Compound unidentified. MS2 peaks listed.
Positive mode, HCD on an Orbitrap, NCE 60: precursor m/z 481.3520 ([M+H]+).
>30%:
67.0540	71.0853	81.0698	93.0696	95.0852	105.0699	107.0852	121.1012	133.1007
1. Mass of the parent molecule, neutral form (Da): 480.3451
2. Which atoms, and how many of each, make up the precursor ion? C28H49O6+
3. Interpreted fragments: 107.0852 C8H11+; 95.0852 C7H11+; 93.0696 C7H9+
4. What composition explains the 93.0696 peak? C7H9+
5. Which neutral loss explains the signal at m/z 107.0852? C20H38O6
6. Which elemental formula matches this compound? C28H48O6
7. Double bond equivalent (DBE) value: 5
8. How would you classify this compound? Lipids and lipid-like molecules > Steroids and steroid derivatives > Steroid lactones
9. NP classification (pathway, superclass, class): Terpenoids / Steroids / Ergostane steroids
10. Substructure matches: lactone, alcohol
11. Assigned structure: C1CC(C(C)C(O)C(O)C(C)C(C)C)C2(C)CCC3C(COC(=O)C4CC(O)C(O)CC43C)C12
12. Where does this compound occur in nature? Vicia faba, Catharanthus roseus, Arabidopsis thaliana, Fagopyrum esculentum and 7 more
